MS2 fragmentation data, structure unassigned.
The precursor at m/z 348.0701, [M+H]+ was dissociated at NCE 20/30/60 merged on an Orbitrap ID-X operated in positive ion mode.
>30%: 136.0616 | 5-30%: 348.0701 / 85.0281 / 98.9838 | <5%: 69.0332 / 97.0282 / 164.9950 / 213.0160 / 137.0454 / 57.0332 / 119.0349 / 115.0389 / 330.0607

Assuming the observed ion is [M+H]+, M is 348.0701 - 1.0073 = 347.0628 Da.
50 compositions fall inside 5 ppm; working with C10H14N5O7P (-0.8 ppm; RDBE 7).
Major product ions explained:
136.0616 C5H6N5+, loss of C5H9O7P; protonated adenine
98.9838 H4O4P+, loss of C10H11N5O3
97.0282 C5H5O2+, loss of C5H10N5O5P
85.0281 C4H5O2+, loss of C6H10N5O5P
69.0332 C4H5O+, loss of C6H10N5O6P
Substructure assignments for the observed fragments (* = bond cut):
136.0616 *n1cnc2c(N)ncnc21
98.9838 *OP(=O)(O)O
The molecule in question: 3'-Adenylic acid (C10H14N5O7P), SMILES Nc1ncnc2c1ncn2C1OC(CO)C(OP(=O)(O)O)C1O.
Chemical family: Ribonucleoside 3'-phosphates
It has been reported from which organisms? Homo sapiens, Escherichia coli
